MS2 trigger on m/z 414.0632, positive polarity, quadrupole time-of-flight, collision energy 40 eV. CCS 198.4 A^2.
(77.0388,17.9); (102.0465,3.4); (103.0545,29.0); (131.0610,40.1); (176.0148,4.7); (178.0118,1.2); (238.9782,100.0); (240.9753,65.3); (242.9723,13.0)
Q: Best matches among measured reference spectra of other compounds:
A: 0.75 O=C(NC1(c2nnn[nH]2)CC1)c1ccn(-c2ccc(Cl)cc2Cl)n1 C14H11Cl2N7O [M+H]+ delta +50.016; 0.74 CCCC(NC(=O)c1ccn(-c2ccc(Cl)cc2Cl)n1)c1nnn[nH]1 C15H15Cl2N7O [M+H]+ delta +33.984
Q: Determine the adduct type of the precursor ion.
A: [M+H]+
Q: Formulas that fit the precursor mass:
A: C18H13Cl2N7O (+0.1 ppm), C20H13ClFN3O4 (-4.7 ppm), C19H13F2N5S2 (-5.1 ppm), C12H26Cl2NO6PS (-8.8 ppm), C19H16N3O4PS (-9.7 ppm); 234 CHNOPSFCl formulas within 10 ppm
Q: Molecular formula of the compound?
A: C18H13Cl2N7O
Q: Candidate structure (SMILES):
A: O=C(NC(c1ccccc1)c1nn[nH]n1)c1ccn(-c2ccc(Cl)cc2Cl)n1
